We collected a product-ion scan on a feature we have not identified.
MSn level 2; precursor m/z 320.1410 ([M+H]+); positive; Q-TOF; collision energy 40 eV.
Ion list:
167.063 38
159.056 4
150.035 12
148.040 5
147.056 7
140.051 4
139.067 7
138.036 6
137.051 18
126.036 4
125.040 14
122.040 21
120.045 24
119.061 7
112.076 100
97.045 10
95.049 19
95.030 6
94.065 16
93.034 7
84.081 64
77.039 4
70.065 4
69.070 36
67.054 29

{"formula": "C16H18FN3O3", "smiles": "O=C1CCCCC(Cc2nc(COc3ccccc3F)no2)N1"}
